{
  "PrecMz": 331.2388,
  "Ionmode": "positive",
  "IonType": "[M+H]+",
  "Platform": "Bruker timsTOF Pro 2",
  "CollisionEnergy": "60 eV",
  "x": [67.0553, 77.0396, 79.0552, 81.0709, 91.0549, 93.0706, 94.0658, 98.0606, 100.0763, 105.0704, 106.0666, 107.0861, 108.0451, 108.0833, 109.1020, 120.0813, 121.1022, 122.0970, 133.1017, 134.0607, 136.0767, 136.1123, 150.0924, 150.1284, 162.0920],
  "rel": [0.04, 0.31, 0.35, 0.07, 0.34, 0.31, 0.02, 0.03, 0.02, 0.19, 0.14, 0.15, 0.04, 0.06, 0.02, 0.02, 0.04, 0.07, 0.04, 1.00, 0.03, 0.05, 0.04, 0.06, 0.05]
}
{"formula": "C20H30N2O2", "smiles": "Cn1ccc(C(=O)N2CCC3(CCC(O)CC3)CC2)c1C1CCC1", "name": "3-(2-cyclobutyl-1-methyl-1H-pyrrole-3-carbonyl)-3-azaspiro[5.5]undecan-9-ol"}
